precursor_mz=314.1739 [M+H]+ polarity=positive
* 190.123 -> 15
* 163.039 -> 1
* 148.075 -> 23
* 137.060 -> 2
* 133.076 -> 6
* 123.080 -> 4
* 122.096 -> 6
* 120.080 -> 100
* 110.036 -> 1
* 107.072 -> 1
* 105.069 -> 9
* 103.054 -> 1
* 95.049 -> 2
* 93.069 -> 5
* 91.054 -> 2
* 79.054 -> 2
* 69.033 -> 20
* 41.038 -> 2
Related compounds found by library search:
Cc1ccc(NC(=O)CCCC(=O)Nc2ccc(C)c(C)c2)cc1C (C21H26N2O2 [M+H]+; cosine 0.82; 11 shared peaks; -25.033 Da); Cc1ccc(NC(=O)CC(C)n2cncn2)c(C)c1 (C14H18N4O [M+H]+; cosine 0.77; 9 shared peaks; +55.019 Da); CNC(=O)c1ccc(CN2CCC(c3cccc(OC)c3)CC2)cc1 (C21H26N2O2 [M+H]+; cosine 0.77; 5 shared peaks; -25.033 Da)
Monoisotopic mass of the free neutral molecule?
313.1678
Q: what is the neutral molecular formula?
C19H23NO3
Report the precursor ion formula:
C19H24NO3+
Note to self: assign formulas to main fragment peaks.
190.123 C12H16NO+, 148.075 C9H10NO+, 120.080 C8H10N+, 105.069 C8H9+, 69.033 C4H5O+
What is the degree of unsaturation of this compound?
9
Top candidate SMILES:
COc1ccccc1OCCCC(=O)Nc1ccc(C)c(C)c1
MS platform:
Orbitrap ID-X
CE:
NCE 60
